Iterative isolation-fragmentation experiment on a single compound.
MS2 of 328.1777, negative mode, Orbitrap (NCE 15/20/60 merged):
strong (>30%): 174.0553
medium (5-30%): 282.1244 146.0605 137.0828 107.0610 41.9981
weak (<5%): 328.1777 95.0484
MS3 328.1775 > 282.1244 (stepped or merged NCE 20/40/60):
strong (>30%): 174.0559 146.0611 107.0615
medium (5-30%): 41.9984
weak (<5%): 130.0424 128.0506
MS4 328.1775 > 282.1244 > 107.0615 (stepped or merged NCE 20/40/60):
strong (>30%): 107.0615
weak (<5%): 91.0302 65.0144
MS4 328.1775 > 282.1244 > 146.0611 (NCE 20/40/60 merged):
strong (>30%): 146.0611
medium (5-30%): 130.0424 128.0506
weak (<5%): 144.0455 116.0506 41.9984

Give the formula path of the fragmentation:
C17H22N5O2- -(CH6N2)-> C16H16N3O2- -(C10H9NO2)-> C6H7N2-
C17H22N5O2- -(CH6N2)-> C16H16N3O2- -(C7H8N2O)-> C9H8NO-
1. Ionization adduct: [M-H]-
2. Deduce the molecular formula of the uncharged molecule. C17H23N5O2
3. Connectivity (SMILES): Cc1nc2n(n1)CCN(C(=O)NCc1ccc(C(C)(C)O)cc1)C2
